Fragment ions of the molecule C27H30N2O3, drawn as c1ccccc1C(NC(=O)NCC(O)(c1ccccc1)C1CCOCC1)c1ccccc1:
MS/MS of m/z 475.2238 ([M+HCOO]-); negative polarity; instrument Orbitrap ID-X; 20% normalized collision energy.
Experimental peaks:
41.9980/29 "CNO-", 44.9977/339, 142.0867/40 "C7H12NO2-", 208.0759/188 "C14H10NO-", 220.1334/170 "C13H18NO2-", 246.1126/270 "C14H16NO3-",
429.2179/999 "C27H29N2O3-"
